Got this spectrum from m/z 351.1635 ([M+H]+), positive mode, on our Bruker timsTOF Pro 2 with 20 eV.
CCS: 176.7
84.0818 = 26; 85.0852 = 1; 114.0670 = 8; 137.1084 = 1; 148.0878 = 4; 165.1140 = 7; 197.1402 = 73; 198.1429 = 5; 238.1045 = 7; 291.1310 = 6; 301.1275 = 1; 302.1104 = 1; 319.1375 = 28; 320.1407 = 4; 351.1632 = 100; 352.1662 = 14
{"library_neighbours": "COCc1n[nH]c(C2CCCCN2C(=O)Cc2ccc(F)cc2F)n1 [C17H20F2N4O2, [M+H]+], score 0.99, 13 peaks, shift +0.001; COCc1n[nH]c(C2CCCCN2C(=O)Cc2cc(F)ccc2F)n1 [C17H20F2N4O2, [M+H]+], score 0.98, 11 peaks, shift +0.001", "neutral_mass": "350.1554", "formula": "C17H20F2N4O2", "neutral_losses": "CH4O (methanol) to 319.1375", "groups": "amide; methoxy; benzene ring; piperidine; aryl fluoride", "smiles": "COCc1n[nH]c(C2CCCCN2C(=O)Cc2cccc(F)c2F)n1"}
